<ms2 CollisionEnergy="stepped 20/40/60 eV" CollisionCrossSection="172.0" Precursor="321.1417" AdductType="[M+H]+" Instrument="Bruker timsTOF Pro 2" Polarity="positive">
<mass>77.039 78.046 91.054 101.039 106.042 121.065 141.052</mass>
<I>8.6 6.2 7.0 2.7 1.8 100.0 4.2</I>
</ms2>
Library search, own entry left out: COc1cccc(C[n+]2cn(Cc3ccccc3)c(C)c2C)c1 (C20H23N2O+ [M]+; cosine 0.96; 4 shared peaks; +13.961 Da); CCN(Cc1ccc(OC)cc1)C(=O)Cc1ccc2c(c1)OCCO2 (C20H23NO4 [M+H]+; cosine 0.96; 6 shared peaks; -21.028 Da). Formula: C17H18F2N2O2. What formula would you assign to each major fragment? 141.052 C8H7F2+, 121.065 C8H9O+, 91.054 C7H7+, 78.046 C6H6+, 77.039 C6H5+. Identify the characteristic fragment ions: 121.065 = methoxybenzyl, 91.054 = benzyl/tropylium, 77.039 = phenyl. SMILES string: COc1ccc(CNC(=O)NC(C)c2ccc(F)cc2F)cc1.
